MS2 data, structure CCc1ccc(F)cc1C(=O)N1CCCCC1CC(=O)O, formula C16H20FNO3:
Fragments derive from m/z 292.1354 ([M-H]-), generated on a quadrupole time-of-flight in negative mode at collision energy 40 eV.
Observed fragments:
> 30 %: 123.061 [C8H8F-] / 248.148 [C15H19FNO-] / 95.030 [C6H4F-]. 5–30 %: 117.058 [C8H7N-]. ≤ 5 %: 161.050.
CCS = 171.1
